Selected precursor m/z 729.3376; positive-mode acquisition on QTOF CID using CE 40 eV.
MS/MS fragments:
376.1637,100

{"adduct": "[2M+Na]+", "formula": "C20H23N3O3"}
